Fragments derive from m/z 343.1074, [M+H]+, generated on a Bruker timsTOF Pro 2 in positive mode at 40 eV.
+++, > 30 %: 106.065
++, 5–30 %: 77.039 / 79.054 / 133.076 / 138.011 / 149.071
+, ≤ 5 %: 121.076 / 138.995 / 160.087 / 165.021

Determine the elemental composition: C16H15ClN6O. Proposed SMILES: Cc1cccnc1CNC(=O)Cn1nnc(-c2ccc(Cl)cc2)n1.
